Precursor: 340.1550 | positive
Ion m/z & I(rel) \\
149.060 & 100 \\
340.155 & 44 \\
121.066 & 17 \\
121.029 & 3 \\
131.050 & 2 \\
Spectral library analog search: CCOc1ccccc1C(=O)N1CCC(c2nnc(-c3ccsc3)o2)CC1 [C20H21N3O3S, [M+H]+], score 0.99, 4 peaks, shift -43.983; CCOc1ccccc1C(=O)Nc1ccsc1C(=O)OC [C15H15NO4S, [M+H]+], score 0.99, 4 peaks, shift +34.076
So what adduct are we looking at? [M+H]+
State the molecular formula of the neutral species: C20H21NO4
Formula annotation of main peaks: 149.060 C9H9O2+, 121.066 C8H9O+
Suggested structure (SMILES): CCOc1ccccc1C(=O)N1CCCc2c(C(=O)OC)cccc21
Which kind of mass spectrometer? Bruker timsTOF Pro 2
Energy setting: 20 eV
CCS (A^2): 179.3
